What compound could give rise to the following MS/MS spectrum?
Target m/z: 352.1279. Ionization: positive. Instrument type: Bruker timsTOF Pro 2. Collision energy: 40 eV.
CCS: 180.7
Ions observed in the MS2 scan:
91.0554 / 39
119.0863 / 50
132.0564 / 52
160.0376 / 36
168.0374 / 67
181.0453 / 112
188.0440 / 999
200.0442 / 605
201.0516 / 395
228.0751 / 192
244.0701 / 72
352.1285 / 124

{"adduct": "[M+H]+", "formula": "C17H16F3N3O2", "groups": "alcohol, benzene ring, pyridine, pyrazole, trifluoromethyl", "smiles": "Cc1cccc(OCC(O)Cn2nc(C(F)(F)F)c3cnccc32)c1"}
